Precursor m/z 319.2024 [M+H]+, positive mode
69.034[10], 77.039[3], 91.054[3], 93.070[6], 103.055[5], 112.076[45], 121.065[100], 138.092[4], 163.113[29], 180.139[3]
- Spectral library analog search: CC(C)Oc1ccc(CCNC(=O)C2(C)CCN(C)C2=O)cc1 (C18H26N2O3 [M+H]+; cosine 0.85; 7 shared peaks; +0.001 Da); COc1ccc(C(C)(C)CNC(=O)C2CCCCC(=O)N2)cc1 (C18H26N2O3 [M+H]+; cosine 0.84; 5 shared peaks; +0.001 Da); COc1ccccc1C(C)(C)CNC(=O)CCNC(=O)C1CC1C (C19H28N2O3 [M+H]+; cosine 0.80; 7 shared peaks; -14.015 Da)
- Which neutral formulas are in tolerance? C15H27FN2O4 (-1.1 ppm), C18H26N2O3 (+2.5 ppm), C16H23FN6 (-5.3 ppm), C18H26F4 (-6.1 ppm); 17 CHNOPSFCl formulas within 10 ppm
- Give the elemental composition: C18H26N2O3
- Exercise: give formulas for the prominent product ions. 163.113 C11H15O+; 138.092 C8H12NO+; 121.065 C8H9O+; 112.076 C6H10NO+; 103.055 C8H7+; 93.070 C7H9+; 91.054 C7H7+; 69.034 C4H5O+
- Structural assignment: CCCOc1cccc(CCNC(=O)C2CC(C)CC(=O)N2)c1
- Which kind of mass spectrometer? Bruker timsTOF Pro 2
- Which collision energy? 40 eV
- CCS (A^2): 172.9
